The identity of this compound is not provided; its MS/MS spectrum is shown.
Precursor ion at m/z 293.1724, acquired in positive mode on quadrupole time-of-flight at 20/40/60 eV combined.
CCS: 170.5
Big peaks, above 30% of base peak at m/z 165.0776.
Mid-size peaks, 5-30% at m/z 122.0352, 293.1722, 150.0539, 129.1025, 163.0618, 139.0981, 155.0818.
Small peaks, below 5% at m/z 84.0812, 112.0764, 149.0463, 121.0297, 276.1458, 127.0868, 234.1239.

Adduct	[M+H]+
Formula	C13H20N6O2
Smiles	CN(C)c1ncc(NC(=O)N2CCCC(C(N)=O)C2)cn1
